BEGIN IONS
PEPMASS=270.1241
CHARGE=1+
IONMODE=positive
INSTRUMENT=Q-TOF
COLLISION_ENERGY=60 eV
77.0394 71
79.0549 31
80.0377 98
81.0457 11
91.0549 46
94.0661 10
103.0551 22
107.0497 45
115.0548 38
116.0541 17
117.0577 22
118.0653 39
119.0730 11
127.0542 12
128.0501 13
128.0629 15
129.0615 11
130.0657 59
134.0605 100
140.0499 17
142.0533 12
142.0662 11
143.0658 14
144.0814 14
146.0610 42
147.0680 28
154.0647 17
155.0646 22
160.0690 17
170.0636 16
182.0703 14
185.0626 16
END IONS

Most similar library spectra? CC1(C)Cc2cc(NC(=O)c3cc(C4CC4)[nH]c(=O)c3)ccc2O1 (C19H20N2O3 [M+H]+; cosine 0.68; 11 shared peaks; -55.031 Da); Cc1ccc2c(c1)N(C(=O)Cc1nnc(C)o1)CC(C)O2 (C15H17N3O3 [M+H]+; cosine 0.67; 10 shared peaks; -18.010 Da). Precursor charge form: [M+H]+. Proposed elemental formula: C15H15N3O2. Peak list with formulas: 134.0605 C8H8NO+; 130.0657 C9H8N+; 91.0549 C7H7+; 80.0377 C4H4N2+; 77.0394 C6H5+. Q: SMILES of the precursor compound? Cc1ccc2c(c1)OC(C)CN2C(=O)c1ccnnc1.
